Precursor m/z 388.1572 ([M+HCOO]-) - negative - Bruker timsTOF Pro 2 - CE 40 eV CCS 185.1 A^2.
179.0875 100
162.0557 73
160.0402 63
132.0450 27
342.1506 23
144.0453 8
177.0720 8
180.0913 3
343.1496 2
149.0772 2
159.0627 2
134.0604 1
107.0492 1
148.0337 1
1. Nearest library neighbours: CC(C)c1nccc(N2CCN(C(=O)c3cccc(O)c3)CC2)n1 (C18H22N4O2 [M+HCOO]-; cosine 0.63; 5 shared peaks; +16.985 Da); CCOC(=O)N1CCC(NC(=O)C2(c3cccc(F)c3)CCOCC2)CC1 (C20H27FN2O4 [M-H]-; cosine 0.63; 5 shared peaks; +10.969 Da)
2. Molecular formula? C20H22FNO3
3. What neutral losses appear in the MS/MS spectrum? CH2O2 (formic acid from the adduct) to 342.1506
4. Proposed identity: 4-(4-fluorophenyl)-N-{[3-(hydroxymethyl)phenyl]methyl}oxane-4-carboxamide
5. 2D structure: O=C(NCc1cccc(CO)c1)C1(c2ccc(F)cc2)CCOCC1
